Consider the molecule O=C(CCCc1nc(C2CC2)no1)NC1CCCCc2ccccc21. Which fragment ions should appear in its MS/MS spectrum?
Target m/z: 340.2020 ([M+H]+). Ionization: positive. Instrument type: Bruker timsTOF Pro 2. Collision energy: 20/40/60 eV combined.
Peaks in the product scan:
Tall, > 30 %: [145.1022 [C11H13+]]
Medium, 5–30 %: [117.0707 [C9H9+] / 91.0549 [C7H7+] / 196.1089 [C9H14N3O2+] / 179.0824 [C9H11N2O2+] / 105.0706 [C8H9+] / 130.0785 [C10H10+] / 115.0550 [C9H7+]]
Short, ≤ 5 %: [143.0864 [C11H11+] / 116.0626 [C9H8+] / 129.0703 [C10H9+] / 103.0550 [C8H7+] / 83.0607 [C4H7N2+] / 128.0627 [C10H8+]]
